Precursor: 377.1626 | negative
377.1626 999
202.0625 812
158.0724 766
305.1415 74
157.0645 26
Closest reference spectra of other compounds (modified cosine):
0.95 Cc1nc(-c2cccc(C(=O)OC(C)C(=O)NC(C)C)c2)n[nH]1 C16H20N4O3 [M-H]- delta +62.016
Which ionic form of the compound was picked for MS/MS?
[M-H]-
Formula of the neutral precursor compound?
C21H22N4O3
Annotate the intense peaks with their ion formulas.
305.1415 C18H17N4O-, 202.0625 C10H8N3O2-, 158.0724 C9H8N3-
Which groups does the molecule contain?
ester; amide; benzene ring
Elucidated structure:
Cc1nc(-c2cccc(C(=O)OC(C)C(=O)NC(C)c3ccccc3)c2)n[nH]1
Which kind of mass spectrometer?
Bruker timsTOF Pro 2
Energy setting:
20/40/60 eV combined
Collision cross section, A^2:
193.6
